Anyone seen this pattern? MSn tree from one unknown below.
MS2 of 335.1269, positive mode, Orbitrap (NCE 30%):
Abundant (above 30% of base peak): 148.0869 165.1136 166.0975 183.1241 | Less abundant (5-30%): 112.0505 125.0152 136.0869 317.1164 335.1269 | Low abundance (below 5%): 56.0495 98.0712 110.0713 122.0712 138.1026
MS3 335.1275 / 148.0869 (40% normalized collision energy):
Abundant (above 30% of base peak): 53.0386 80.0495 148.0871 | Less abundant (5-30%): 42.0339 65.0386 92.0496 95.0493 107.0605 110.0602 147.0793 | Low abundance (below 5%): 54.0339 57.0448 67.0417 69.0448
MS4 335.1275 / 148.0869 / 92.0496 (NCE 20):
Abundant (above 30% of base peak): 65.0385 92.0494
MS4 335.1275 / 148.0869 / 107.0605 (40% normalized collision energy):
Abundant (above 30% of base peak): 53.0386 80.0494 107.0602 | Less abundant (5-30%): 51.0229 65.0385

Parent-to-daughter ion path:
C16H20ClN4O2+, minus C8H10ClNO2 gives C8H10N3+, minus C2H4N2 gives C6H6N+
C16H20ClN4O2+, minus C8H10ClNO2 gives C8H10N3+, minus C2H3N gives C6H7N2+
Identify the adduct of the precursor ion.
[M+H]+
Determine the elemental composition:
C16H19ClN4O2
Can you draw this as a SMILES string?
Cc1nc(C2CCC(CNC(=O)Cc3ccccc3Cl)O2)n[nH]1
